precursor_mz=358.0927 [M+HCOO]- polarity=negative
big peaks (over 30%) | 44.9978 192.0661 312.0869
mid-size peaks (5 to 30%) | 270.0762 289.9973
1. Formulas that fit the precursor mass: C11H16N5O4P (+1.6 ppm), C17H15NO5 (-1.7 ppm), C10H17F6NOS (+3.2 ppm), C18H19NS2 (-4.5 ppm); 25 CHNOPSFCl formulas within 5 ppm
2. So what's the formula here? C17H15NO5
3. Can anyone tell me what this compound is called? Parcetasal
4. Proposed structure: CC(=O)Nc1ccc(OC2(C)OC(=O)c3ccccc3O2)cc1
5. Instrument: Orbitrap ID-X
6. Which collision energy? 15% (normalized)
